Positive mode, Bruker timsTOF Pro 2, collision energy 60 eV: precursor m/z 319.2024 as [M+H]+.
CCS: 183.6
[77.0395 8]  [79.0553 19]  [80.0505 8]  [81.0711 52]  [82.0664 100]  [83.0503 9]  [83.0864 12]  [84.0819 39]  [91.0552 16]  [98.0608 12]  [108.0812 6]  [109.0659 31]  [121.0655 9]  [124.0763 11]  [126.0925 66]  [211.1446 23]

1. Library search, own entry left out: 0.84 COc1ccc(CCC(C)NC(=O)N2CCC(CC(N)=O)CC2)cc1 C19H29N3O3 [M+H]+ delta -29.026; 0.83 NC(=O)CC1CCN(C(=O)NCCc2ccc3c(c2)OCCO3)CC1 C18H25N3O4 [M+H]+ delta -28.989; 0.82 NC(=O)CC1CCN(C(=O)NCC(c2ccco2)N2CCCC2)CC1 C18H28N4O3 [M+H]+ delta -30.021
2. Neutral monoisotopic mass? 318.1943
3. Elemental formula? C18H26N2O3
4. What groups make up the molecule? amide; benzene ring; piperidine
5. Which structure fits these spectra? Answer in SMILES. Cc1cccc(OCCCC(=O)N2CCC(CC(N)=O)CC2)c1
6. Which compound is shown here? 2-{1-[4-(3-methylphenoxy)butanoyl]piperidin-4-yl}acetamide
